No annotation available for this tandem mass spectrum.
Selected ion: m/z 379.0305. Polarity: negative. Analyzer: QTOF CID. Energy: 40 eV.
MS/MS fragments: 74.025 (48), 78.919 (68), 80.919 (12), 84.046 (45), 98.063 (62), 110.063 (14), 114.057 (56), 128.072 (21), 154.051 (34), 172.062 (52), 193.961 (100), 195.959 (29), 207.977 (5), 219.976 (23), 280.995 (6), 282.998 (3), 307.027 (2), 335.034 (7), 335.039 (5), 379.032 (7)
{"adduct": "[M-H]-", "formula": "C16H17BrN2O4", "smiles": "O1CCC(C(=O)NC(Cc2c[nH]c3ccc(Br)cc23)C(=O)O)C1", "name": "3-(5-bromo-1H-indol-3-yl)-2-[(oxolan-3-yl)formamido]propanoic acid"}
